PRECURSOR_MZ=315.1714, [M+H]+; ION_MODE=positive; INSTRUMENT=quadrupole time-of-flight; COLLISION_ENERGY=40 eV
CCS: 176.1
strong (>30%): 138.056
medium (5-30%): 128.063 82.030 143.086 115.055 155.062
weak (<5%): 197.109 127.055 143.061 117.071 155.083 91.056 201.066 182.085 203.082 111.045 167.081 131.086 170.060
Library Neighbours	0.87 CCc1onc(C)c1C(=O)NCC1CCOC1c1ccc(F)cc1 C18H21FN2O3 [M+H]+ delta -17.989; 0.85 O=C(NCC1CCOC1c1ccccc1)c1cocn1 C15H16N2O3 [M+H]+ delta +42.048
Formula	C18H22N2O3
Fragments	138.056 C7H8NO2+, 128.063 C10H8+, 82.030 C4H4NO+
Diagnostic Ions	91.056 = benzyl/tropylium
Groups	amide, benzene ring
Smiles	C(C)c1onc(C)c1C(=O)NCC1CCOC1c1ccccc1
